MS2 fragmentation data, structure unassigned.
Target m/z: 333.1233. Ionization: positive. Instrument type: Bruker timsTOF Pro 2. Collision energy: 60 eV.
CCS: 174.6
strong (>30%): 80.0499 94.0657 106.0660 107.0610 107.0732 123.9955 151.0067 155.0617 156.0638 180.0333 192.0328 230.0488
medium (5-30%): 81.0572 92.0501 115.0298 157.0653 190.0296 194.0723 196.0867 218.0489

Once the [M+H]+ adduct is accounted for, M = 333.1233 - 1.0073 = 332.1160 Da.
Accurate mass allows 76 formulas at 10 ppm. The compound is C15H17ClN6O (+2.4 ppm, 10 rings plus double bonds).
Candidate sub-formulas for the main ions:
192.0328 C9H7ClN3+, loss of C6H11N3O
151.0067 C7H4ClN2+, loss of C8H14N4O
123.9955 C6H3ClN+, loss of C9H15N5O
107.0610 C6H7N2+, loss of C9H11ClN4O
80.0499 C5H6N+, loss of C10H12ClN5O
Everything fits COC1CN(c2nc(C)c(C#N)cc2Cl)CC1c1cn(C)nn1, a C15H17ClN6O molecule.
Stereo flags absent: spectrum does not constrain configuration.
